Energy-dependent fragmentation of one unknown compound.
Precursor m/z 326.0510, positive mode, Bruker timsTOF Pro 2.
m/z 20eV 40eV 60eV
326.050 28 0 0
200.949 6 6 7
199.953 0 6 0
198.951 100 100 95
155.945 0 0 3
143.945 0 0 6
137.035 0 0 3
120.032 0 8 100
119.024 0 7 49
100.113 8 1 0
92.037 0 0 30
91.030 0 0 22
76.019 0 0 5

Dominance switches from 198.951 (C6H4BrN2O+) to 120.032 (C6H4N2O+) across the collision energy range.
1. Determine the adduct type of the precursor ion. [M+H]+
2. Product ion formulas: 198.951 C6H4BrN2O+, 120.032 C6H4N2O+, 119.024 C6H3N2O+, 92.037 C5H4N2+, 91.030 C5H3N2+
3. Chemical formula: C13H16BrN3O2
4. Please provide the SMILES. C(=O)(Nc1cncc(Br)c1)C(=O)N(CC)CC(=C)C
5. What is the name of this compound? N'-(5-bromopyridin-3-yl)-N-ethyl-N-(2-methylprop-2-en-1-yl)ethanediamide
